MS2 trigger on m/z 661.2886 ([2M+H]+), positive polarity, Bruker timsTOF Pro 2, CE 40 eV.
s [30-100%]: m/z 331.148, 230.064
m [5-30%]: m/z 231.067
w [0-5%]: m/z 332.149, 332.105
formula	C18H22N2O2S
smiles	O=C(c1c(-n2cccc2)sc2c1CCCC2)N1CCC(O)CC1
name	1-[2-(1H-pyrrol-1-yl)-4,5,6,7-tetrahydro-1-benzothiophene-3-carbonyl]piperidin-4-ol
